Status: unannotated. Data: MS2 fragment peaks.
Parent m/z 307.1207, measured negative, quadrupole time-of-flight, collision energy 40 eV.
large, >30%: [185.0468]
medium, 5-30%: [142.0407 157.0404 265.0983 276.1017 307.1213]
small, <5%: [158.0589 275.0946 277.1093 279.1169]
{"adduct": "[M-H]-", "formula": "C17H16N4O2", "rdbe": "12", "smiles": "COCc1cccc(C(=O)Nc2cccc(-c3nnc[nH]3)c2)c1"}
